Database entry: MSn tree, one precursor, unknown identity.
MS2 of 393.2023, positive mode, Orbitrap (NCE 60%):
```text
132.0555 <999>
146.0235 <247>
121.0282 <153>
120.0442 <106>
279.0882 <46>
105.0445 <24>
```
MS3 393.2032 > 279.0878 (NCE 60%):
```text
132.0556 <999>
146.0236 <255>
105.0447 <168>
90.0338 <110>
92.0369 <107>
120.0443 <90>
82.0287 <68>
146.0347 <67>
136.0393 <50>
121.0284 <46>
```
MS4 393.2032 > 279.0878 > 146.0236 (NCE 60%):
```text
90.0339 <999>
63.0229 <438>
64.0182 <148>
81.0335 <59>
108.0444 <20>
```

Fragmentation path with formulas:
C21H25N6O2+ -(C6H14N2)-> C15H11N4O2+ -(C7H7N3)-> C8H4NO2+
Which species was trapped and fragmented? [M+H]+. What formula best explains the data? C21H24N6O2. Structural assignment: CCN1CCN(C(=O)c2ccc(NC(=O)c3nc(C)nc4[nH]ccc34)cc2)CC1.
